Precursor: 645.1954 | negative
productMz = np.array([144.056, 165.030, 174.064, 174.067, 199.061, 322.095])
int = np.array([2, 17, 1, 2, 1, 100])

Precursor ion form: [2M-H]-. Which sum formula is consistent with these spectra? C16H13N5O3. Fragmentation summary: 322.095 C16H12N5O3-, 165.030 C7H5N2O3-. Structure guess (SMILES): O=C(NCc1nc(-c2ccccc2)n[nH]1)c1cccc([N+](=O)[O-])c1. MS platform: Bruker timsTOF Pro 2. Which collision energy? 40 eV. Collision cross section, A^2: 250.4.
